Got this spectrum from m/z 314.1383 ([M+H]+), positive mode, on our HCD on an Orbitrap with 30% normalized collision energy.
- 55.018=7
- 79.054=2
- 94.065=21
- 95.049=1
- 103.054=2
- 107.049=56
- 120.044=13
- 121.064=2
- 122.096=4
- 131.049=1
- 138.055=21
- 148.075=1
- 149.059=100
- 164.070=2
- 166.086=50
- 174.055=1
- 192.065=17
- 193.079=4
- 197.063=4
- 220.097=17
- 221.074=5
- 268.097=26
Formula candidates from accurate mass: C10H23N3O6S (+0.9 ppm), C18H19NO4 (-1.2 ppm), C12H20N5O3P (+2.1 ppm), C13H28ClNOS2 (+3.0 ppm), C15H20FNO5 (-4.9 ppm); 21 CHNOPSFCl formulas within 5 ppm. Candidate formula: C18H19NO4. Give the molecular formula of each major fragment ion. 166.086 C9H12NO2+; 149.059 C9H9O2+; 107.049 C7H7O+. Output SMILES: CCOC(=O)c1cccc(NC(=O)CCOc2ccccc2)c1. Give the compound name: ethyl 3-(3-phenoxypropanoylamino)benzoate.
